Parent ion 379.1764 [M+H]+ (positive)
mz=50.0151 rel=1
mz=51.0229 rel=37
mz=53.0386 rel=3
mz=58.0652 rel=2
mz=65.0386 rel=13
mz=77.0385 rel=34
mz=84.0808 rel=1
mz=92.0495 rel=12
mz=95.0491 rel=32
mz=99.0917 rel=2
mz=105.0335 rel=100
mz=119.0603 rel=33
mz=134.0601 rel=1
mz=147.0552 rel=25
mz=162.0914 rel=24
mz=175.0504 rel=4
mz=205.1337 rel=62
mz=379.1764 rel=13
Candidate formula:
C21H22N4O3
Formula, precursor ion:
C21H23N4O3+
Can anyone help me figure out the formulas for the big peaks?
205.1337 C12H17N2O+, 119.0603 C7H7N2+, 105.0335 C7H5O+, 77.0385 C6H5+, 51.0229 C4H3+
Motif-indicating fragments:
105.0335 = benzoyl, 77.0385 = phenyl
Which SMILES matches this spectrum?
c12ccccc1n(CC(=O)N1CCCN(C(=O)c3ccccc3)CC1)c(=O)[nH]2
Instrument:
Orbitrap ID-X, MSn scans merged into one pseudo-MS2
Energy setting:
NCE 20/30/40/60 merged
